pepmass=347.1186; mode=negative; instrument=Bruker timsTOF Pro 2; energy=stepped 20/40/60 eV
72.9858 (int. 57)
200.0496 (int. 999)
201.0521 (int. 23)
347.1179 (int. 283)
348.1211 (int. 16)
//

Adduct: [M-H]-
Formula: C16H20N4O3S
Groups: ester; methoxy; urea; benzene ring
Smiles: COC(=O)CCCc1nnc(NC(=O)NCc2ccc(C)cc2)s1
